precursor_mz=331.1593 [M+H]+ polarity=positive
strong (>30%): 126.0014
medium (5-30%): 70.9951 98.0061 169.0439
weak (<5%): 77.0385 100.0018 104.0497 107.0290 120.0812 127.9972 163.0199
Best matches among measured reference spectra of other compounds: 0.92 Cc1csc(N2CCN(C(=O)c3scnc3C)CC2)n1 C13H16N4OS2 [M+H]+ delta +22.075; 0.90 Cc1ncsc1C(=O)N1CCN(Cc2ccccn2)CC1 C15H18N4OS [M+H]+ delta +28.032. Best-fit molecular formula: C17H22N4OS. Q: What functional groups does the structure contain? amide, tertiary amine, aniline nitrogen, benzene ring, piperazine, thiazole. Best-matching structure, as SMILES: Cc1ncsc1C(=O)NCCN1CCN(c2ccccc2)CC1. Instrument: Bruker timsTOF Pro 2. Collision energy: 60 eV. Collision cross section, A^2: 183.2.
